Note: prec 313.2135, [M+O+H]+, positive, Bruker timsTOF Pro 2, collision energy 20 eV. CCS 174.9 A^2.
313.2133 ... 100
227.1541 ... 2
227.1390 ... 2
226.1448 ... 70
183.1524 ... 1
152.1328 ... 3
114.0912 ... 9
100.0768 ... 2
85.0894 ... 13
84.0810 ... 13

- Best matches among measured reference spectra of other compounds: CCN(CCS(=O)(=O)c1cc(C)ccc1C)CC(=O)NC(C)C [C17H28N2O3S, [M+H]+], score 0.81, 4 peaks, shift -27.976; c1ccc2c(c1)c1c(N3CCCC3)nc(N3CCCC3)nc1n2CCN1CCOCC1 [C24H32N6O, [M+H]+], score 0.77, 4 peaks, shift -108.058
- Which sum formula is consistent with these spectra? C16H28N2O3
- In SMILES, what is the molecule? COC1CC(CN2CCCC2)N(C(=O)C2CCOCC2)C1
